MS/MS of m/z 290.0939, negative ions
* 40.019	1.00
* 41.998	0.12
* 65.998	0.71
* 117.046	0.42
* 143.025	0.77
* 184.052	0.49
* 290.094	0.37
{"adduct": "[M-H]-", "formula": "C17H13N3O2", "precursor_ion": "C17H12N3O2-", "fragments": "143.025 C8H3N2O-, 65.998 C3NO-, 40.019 C2H2N-", "smiles": "c1cccc(C2CC(C(=O)Nc3cccc(C#N)c3)=NO2)c1", "instrument": "Orbitrap ID-X", "collision_energy": "stepped or merged NCE 15/20/60"}
